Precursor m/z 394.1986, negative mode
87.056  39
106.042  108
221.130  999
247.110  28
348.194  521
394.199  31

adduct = [M+HCOO]-
candidate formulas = C18H27N3O4 (+0.7 ppm), C11H27N9O2S (-1.3 ppm), C11H24F5N7 (-2.7 ppm), C19H23N7 (-3.1 ppm); 28 CHNOPSFCl formulas within 10 ppm
formula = C18H27N3O4
fragments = 348.194 C18H26N3O4-; 221.130 C12H17N2O2-; 87.056 C3H7N2O-
rdbe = 7
smiles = COc1ccc(CCNC(=O)C(C)NC(=O)NCC2CCCO2)cc1
instrument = Bruker timsTOF Pro 2
collision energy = stepped 20/40/60 eV
ccs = 195.7
